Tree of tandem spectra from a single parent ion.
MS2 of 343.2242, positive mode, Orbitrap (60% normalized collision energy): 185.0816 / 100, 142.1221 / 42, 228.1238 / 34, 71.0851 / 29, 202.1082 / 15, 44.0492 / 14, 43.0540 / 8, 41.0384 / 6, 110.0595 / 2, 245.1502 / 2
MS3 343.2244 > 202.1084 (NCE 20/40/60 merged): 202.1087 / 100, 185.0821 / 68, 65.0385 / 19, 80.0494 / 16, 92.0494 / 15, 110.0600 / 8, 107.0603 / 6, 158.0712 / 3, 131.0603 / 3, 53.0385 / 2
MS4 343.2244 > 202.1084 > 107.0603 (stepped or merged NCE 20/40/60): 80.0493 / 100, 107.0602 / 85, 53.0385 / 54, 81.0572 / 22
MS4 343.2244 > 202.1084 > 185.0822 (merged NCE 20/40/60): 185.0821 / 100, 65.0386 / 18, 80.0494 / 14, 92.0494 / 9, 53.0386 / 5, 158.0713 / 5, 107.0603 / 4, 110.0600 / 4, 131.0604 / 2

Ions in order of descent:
C18H27N6O+ -(C8H15NO)-> C10H12N5+ -(C4H5N3)-> C6H7N2+
C18H27N6O+ -(C8H15NO)-> C10H12N5+ -(H3N)-> C10H9N4+
How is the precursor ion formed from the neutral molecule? [M+H]+
Molecular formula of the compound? C18H26N6O
Tentative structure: CCC(CC)C(=O)NCCNc1ccc(Nc2cccc(C)n2)nn1
